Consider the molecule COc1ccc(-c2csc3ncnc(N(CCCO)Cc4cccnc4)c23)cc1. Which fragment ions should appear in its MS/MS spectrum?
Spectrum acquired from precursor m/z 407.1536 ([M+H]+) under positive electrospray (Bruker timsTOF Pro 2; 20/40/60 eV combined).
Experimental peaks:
407.154|100% (C22H23N4O2S+)
315.103|6% (C16H17N3O2S+)
314.096|5% (C16H16N3O2S+)
284.085|24% (C15H14N3OS+)
271.077|18%
270.070|21% (C14H12N3OS+)
256.054|16% (C13H10N3OS+)
243.059|6% (C13H11N2OS+)
92.050|47% (C6H6N+)
Collision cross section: 195.1
